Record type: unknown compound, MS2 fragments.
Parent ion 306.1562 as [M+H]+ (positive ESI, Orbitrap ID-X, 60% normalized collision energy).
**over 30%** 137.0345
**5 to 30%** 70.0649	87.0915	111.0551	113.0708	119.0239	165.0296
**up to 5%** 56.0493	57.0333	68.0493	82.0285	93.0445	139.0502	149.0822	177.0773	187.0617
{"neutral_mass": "305.1488", "fragments": "137.0345 C6H5N2O2+; 119.0239 C6H3N2O+; 113.0708 C5H9N2O+; 111.0551 C5H7N2O+; 87.0915 C4H11N2+; 82.0285 C4H4NO+; 70.0649 C4H8N+; 57.0333 C3H5O+", "formula": "C14H19N5O3", "smiles": "CCC(=O)N1CCC(NC(=O)Nc2ccc(C(N)=O)nc2)C1"}
